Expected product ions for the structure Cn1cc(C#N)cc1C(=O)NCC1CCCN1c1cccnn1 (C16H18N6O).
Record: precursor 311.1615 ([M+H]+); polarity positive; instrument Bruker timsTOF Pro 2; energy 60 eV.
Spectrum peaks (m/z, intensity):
Product m/z  norm. int.  assignment
    78.0345        0.39      C5H4N+
    79.0299        0.03     C4H3N2+
    80.0507        0.02      C5H6N+
    81.0455        0.25     C4H5N2+
    93.0454        0.04     C5H5N2+
    94.0534        0.03     C5H6N2+
    96.0565        0.06     C4H6N3+
   105.0456        0.55     C6H5N2+
   107.0611        0.06     C6H7N2+
   108.0563        0.70     C5H6N3+
   120.0567        0.37     C6H6N3+
   133.0405        1.00    C7H5N2O+
   134.0720        0.25     C7H8N3+
   162.1035        0.24    C9H12N3+
Ion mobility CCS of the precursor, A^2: 178.4
